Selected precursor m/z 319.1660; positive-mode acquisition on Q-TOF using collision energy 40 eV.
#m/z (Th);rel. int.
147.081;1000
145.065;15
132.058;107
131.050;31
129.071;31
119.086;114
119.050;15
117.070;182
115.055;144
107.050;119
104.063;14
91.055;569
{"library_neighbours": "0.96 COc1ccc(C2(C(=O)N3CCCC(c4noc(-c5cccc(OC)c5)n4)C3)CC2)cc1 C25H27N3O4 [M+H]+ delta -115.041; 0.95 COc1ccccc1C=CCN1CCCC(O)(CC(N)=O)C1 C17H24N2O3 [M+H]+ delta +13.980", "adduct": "[M+H]+", "formula": "C17H22N2O4", "name": "4-[1-(3-methoxyphenyl)cyclopropanecarbonyl]-N-methylmorpholine-2-carboxamide", "smiles": "CNC(=O)C1CN(C(=O)C2(c3cccc(OC)c3)CC2)CCO1"}
